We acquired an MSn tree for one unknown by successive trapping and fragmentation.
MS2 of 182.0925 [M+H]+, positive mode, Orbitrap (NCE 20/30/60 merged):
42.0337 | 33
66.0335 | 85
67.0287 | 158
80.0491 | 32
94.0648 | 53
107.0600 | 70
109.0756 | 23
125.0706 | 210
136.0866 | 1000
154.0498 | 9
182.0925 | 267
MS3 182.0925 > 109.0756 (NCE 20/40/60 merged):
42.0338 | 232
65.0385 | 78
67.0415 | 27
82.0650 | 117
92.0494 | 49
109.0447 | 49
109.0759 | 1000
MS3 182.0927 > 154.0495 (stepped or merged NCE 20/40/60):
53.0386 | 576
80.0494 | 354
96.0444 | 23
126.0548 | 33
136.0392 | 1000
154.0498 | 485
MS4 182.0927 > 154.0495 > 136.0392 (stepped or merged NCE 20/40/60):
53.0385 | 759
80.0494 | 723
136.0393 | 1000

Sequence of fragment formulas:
C8H12N3O2+ -(C2H3NO2)-> C6H9N2+
Formula: C8H11N3O2
Smiles: Cc1cc(C)nc(NCC(=O)O)n1
